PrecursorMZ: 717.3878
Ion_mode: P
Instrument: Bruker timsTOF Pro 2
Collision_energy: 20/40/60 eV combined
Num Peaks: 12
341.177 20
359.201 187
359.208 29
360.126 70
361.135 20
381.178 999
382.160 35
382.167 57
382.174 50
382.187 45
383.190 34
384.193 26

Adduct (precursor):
[2M+H]+
From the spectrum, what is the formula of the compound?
C20H26N2O4
Formula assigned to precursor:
C40H53N4O8+
